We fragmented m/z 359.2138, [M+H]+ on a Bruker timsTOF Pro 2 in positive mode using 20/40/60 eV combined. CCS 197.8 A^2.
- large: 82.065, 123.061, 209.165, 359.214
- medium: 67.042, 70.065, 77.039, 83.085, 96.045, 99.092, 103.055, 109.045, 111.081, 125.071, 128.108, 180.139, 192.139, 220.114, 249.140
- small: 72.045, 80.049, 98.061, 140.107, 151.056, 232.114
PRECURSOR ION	C21H28FN2O2+
DIAGNOSTIC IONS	109.045 = fluorobenzyl, 77.039 = phenyl, 70.065 = pyrrolinium (proline/pyrrolidine immonium)
FORMULA	C21H27FN2O2
GROUPS	amide, benzene ring, piperidine, pyrrolidine, aryl fluoride
SMILES	CCCC1CC1C(=O)N1CC2C(C1)C2NC(=O)CCc1ccccc1F
